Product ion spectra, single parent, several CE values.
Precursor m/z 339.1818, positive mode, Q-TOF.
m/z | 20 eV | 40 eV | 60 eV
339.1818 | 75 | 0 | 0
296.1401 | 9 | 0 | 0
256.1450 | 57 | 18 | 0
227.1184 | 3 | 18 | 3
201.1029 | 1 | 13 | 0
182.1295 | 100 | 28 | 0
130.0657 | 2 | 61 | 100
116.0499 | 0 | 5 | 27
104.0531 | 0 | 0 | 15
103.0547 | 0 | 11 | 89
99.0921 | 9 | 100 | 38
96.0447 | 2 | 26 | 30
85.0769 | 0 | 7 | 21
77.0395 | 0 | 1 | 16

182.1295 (C9H16N3O+) is most intense at low collision energy but is overtaken by 130.0657 (C9H8N+) at high collision energy.
Q: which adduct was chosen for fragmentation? [M+H]+
What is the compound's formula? C19H22N4O2
Candidate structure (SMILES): Cc1cc(CN2CCN(C(=O)CCc3ccc(C#N)cc3)CC2)on1
